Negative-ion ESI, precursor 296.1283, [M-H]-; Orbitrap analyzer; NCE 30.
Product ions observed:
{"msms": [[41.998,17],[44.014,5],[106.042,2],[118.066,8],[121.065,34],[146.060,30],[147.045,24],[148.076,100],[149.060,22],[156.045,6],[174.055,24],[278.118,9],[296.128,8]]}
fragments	148.076 C9H10NO-; 146.060 C9H8NO-; 121.065 C8H9O-
diagnostic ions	41.998 = cyanate
formula	C18H19NO3
smiles	COc1cccc(CC(=O)NC2c3ccccc3CC2O)c1
